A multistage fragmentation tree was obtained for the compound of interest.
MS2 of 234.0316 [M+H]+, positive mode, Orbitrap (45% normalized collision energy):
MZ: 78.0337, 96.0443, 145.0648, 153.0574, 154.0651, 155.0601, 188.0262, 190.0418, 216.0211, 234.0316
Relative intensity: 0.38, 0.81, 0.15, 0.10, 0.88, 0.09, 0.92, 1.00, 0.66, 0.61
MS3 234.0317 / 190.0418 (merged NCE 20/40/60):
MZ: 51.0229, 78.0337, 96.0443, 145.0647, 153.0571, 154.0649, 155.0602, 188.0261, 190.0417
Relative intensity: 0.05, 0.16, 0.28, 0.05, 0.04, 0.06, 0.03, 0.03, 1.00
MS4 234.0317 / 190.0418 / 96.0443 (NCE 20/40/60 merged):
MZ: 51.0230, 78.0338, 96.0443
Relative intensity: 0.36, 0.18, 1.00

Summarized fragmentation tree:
C12H9ClNO2+, minus CO2 gives C11H9ClN+
{"formula": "C12H8ClNO2", "name": "2-chloro-5-(pyridin-2-yl)benzoic acid", "smiles": "Clc1ccc(-c2ccccn2)cc1C(=O)O"}
